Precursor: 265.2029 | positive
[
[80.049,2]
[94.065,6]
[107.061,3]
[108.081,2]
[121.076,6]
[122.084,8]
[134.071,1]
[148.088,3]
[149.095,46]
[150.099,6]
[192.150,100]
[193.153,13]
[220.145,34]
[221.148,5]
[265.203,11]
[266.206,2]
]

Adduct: [M+H]+
Candidate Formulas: C11H25FN4O2 (-2.0 ppm), C14H24N4O (+2.3 ppm), C12H29N2O2P (-3.9 ppm), C13H28O5 (+7.4 ppm); 6 CHNOPSFCl formulas within 10 ppm
Formula: C14H24N4O
Fragments: 220.145 C12H18N3O+; 192.150 C11H18N3+; 148.088 C8H10N3+; 122.084 C7H10N2+; 121.076 C7H9N2+
Smiles: CCNC(=O)CNc1nc(C)c(CC(C)C)c(C)n1
Instrument: Bruker timsTOF Pro 2
Collision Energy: 20/40/60 eV combined
Ccs: 166.5
